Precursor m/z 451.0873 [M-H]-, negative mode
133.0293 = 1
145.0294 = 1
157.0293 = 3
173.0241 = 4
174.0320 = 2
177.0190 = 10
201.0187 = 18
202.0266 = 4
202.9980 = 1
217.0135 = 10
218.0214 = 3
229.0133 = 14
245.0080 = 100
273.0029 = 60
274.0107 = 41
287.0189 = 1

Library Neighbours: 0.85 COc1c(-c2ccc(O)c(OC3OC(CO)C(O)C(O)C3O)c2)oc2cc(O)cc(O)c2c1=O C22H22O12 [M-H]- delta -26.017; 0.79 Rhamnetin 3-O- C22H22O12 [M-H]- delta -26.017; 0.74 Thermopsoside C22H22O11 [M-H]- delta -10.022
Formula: C20H20O12
Fragments: 274.0107 C13H6O7-; 273.0029 C13H5O7-; 245.0080 C12H5O6-; 229.0133 C12H5O5-
Class: 1-benzopyrans
Name: 1,5,8-trihydroxy-4-methoxy-3-((2S,3R,4S,5S,6R)-3,4,5-trihydroxy-6-(hydroxymethyl)oxan-2-yl)oxyxanthen-9-one
Smiles: COc1c(OC2OC(CO)C(O)C(O)C2O)cc(O)c2c(=O)c3c(O)ccc(O)c3oc12
Instrument: Orbitrap ID-X
Collision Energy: NCE 60
